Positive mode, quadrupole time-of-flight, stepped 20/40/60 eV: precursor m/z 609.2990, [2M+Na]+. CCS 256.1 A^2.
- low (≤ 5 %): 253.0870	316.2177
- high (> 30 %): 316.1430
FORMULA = C15H20FN3O2
PRECURSOR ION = C30H40F2N6NaO4+
FRAGMENTS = 316.1430 C15H20FN3NaO2+
